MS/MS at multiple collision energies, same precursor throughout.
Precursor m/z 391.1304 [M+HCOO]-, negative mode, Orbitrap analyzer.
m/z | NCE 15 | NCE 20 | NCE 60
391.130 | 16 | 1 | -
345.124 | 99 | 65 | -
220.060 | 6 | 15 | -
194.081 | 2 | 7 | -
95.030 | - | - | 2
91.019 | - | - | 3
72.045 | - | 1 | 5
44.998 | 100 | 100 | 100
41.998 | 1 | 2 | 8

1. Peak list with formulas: 345.124 C18H18FN2O4-; 220.060 C11H10NO4-; 44.998 CHO2-
2. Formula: C18H19FN2O4
3. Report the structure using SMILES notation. CC(O)(CNC(=O)NCc1ccc(F)cc1)c1ccc2c(c1)OCO2
